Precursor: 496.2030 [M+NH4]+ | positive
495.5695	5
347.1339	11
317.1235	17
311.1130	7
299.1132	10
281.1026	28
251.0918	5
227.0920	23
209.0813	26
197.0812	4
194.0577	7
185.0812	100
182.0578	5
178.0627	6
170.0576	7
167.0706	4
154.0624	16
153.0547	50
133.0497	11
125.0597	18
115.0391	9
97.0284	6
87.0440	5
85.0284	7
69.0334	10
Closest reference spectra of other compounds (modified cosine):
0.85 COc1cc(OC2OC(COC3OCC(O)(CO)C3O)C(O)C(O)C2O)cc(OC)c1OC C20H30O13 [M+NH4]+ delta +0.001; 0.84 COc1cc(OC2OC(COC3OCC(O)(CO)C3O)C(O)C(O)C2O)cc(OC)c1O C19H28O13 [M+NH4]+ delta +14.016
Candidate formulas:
C16H27ClN8O7 (+0.1 ppm), C21H33F2N2O2PS2 (+0.5 ppm), C23H28F5O3P (-0.9 ppm), C20H30O13 (+1.1 ppm), C20H29F2N2O7P (+2.4 ppm); 157 CHNOPSFCl formulas within 5 ppm
Which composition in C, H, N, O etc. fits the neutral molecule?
C20H30O13
Equivalents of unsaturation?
6
What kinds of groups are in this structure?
alcohol; methoxy; glycoside; benzene ring
Identify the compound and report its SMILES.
COc1cc(OC2OC(COC3OCC(O)C(O)C3O)C(O)C(O)C2O)cc(OC)c1OC
Q: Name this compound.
(2R,3S,4S,5R,6S)-2-[(3,4,5-trihydroxyoxan-2-yl)oxymethyl]-6-(3,4,5-trimethoxyphenoxy)oxane-3,4,5-triol
MS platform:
Orbitrap ID-X
Which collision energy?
NCE 15/20/60 merged
